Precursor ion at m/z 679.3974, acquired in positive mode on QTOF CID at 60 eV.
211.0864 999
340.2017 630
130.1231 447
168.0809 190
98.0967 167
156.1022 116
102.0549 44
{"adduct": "[2M+H]+", "formula": "C20H25N3O2", "precursor_ion": "C40H51N6O4+", "fragments": "340.2017 C20H26N3O2+, 211.0864 C13H11N2O+, 168.0809 C12H10N+, 156.1022 C8H14NO2+, 130.1231 C7H16NO+, 98.0967 C6H12N+", "rdbe": "10", "smiles": "COCC1CCCN(C(=O)NCc2ccc(-c3cccnc3)cc2)C1"}
